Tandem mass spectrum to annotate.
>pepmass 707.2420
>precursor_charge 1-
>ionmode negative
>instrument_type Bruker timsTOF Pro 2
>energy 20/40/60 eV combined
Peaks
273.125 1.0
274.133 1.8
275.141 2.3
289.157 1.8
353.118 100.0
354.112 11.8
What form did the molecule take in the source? [2M-H]-
Elemental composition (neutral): C16H22N2O5S
Output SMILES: Cc1ccc(C(=O)NC2CCC(C(=O)O)CC2)cc1NS(C)(=O)=O
Name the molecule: 4-(3-methanesulfonamido-4-methylbenzamido)cyclohexane-1-carboxylic acid
